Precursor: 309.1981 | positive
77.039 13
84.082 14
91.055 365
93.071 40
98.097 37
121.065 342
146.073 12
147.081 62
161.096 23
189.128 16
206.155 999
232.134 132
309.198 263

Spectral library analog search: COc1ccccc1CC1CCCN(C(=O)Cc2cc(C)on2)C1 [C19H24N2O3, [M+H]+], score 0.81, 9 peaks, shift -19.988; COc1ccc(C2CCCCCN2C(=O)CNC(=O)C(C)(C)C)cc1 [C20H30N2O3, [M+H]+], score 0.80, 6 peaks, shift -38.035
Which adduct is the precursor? [M+H]+
Formula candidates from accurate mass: C17H25FN2O2 (+2.7 ppm), C12H26ClFN6 (+5.4 ppm), C20H24N2O (+6.4 ppm); 16 CHNOPSFCl formulas within 10 ppm
Which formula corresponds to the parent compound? C17H25FN2O2
Groups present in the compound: methoxy, urea, benzene ring, piperidine
Deduced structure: COc1ccccc1CC1CCN(C(=O)NCCCF)CC1
Proposed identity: N-(3-fluoropropyl)-4-[(2-methoxyphenyl)methyl]piperidine-1-carboxamide
MS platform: Bruker timsTOF Pro 2
Collision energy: stepped 20/40/60 eV
CCS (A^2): 178.8
